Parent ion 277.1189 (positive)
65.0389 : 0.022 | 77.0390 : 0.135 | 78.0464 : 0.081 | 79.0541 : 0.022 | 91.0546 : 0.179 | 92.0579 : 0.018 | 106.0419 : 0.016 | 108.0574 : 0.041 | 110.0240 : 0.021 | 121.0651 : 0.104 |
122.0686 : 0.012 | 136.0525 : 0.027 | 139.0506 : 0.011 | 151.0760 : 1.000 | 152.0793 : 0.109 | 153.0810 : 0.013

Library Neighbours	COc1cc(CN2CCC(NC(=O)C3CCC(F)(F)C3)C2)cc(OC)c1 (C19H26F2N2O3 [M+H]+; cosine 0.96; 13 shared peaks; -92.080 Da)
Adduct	[M+H]+
Neutral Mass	276.1110
Candidate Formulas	C14H16N2O4 (+2.2 ppm), C14H16F4O (-7.6 ppm), C14H19ClF2O (+8.6 ppm); 25 CHNOPSFCl formulas within 10 ppm
Formula	C14H16N2O4
Fragments	151.0760 C9H11O2+; 121.0651 C8H9O+; 91.0546 C7H7+; 78.0464 C6H6+; 77.0390 C6H5+
Diagnostic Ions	91.0546 = benzyl/tropylium; 77.0390 = phenyl
Smiles	COc1cc(CNC(=O)c2cc(C)no2)cc(OC)c1
Name	N-[(3,5-dimethoxyphenyl)methyl]-3-methyl-1,2-oxazole-5-carboxamide
Instrument	Bruker timsTOF Pro 2
Collision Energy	20/40/60 eV combined
Ccs	165.5
